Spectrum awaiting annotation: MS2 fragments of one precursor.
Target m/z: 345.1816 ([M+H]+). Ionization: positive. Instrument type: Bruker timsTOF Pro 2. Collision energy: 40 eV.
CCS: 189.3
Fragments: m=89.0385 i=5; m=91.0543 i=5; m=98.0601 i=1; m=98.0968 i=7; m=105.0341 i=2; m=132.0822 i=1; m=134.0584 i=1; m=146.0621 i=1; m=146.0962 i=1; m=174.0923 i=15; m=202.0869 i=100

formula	C19H24N2O4
groups	carboxylic acid; amide; lactam; benzene ring
smiles	O=C(NC1(C(=O)O)CCCCC1)c1ccc(CN2CCCC2=O)cc1
